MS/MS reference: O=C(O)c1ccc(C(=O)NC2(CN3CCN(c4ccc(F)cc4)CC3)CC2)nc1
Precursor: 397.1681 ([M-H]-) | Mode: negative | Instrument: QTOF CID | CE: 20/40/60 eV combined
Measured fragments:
110.041: 4 / 134.061: 4 / 136.056: 5 / 145.040: 2 / 155.061: 3 /
173.072: 4 / 353.179: 100 / 397.168: 72
